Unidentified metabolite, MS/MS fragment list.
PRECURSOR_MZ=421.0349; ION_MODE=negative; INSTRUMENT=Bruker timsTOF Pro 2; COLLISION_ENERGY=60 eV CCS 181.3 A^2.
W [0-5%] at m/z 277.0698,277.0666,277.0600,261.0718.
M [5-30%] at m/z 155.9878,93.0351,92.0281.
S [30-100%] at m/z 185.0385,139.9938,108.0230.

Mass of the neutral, [M+HCOO]- basis: 421.0349 - 44.9982 = 376.0367 Da
Formula: C14H14F2N2O4S2, +1.0 ppm, RDBE 8 (one of 200 candidates at 10 ppm).
Taking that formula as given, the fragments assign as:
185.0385 C7H9N2O2S-, loss of C8H6F2O4S
139.9938 C6H4O2S-, loss of C9H11F2N2O4S
Fragments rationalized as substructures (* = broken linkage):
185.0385 *S(=O)(=O)N(C)Cc1cccnc1
These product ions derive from CN(Cc1cccnc1)S(=O)(=O)c1ccc(S(=O)(=O)C(F)F)cc1, molecular formula C14H14F2N2O4S2.
